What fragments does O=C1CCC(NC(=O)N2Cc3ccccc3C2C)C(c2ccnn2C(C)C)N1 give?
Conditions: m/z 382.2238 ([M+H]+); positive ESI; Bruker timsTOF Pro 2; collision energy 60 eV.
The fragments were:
81.0450; 5 [C4H5N2+],
91.0552; 18 [C7H7+],
115.0551; 41 [C9H7+],
117.0708; 100 [C9H9+],
119.0609; 4 [C7H7N2+],
122.0723; 5 [C6H8N3+],
136.0875; 6 [C7H10N3+],
162.0672; 4 [C8H8N3O+]
CCS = 198.8
